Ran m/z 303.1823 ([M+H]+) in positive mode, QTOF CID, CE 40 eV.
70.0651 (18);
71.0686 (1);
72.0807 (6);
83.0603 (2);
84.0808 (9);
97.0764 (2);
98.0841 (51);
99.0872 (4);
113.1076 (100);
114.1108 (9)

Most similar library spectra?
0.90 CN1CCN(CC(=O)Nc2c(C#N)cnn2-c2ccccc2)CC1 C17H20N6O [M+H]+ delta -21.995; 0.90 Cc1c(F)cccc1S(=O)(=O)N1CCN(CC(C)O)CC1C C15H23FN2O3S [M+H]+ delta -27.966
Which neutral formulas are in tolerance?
C16H22N4O2 (+2.5 ppm), C14H27N2O3P (-3.0 ppm), C15H27ClN2O2 (-3.6 ppm), C13H26ClF3N2 (+4.5 ppm); 16 CHNOPSFCl formulas within 10 ppm
Q: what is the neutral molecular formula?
C16H22N4O2
Identify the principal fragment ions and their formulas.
113.1076 C6H13N2+, 98.0841 C5H10N2+, 84.0808 C5H10N+, 72.0807 C4H10N+, 70.0651 C4H8N+
Moieties:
methoxy; secondary amine; tertiary amine; benzene ring; piperazine
Propose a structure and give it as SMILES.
c1(CN2CCNC(C)C2)nc(-c2ccc(C)c(OC)c2)no1
